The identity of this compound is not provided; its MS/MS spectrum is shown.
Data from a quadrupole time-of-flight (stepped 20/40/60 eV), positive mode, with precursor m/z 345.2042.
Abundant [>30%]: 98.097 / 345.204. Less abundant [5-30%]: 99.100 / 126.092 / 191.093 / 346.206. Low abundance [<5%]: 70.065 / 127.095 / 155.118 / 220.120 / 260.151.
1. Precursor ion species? [M+H]+
2. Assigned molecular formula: C17H24N6O2
3. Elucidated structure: CCN(CC(=O)N1CC(C)(c2nnc(-c3cn(C)cn3)o2)C1)C1CC1
